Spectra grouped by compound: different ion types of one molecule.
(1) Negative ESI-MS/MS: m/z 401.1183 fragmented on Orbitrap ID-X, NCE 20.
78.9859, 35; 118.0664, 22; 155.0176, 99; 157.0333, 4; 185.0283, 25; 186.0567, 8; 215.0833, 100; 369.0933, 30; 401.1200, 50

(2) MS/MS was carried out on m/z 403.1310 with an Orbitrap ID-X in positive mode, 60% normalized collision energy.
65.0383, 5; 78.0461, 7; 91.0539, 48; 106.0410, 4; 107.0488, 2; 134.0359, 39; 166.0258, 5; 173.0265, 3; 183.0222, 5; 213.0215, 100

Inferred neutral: 402.1256 from 401.1183 as [M-H]-; 402.1237 from 403.1310 as [M+H]+
Predicted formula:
C20H22N2O5S
Major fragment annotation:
from the [M-H]- precursor, 369.0933 C19H17N2O4S-, 215.0833 C12H11N2O2-, 185.0283 C8H9O3S-, 155.0176 C7H7O2S-, 78.9859 CH3O2S-
Structure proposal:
c1c(S(C)(=O)=O)ccc(OC)c1C(=O)NC1CCN(Cc2ccccc2)C1=O
